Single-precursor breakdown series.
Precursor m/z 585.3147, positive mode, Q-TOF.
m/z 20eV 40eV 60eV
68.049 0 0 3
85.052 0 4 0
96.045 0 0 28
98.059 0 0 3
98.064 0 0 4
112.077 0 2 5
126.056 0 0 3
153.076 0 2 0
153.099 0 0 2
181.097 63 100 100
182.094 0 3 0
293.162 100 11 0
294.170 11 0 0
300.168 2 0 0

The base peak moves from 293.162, C14H21N4O3+, at the lowest energy to 181.097, C9H13N2O2+, at the highest.
How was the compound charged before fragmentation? [2M+H]+. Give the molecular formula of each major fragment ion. 293.162 C14H21N4O3+; 181.097 C9H13N2O2+; 96.045 C5H6NO+. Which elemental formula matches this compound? C14H20N4O3. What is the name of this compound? 4-[(3-methyl-1,2-oxazol-5-yl)methyl]-3-[5-(propan-2-yl)-1,3,4-oxadiazol-2-yl]morpholine. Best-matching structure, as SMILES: Cc1cc(CN2CCOCC2c2nnc(C(C)C)o2)on1.
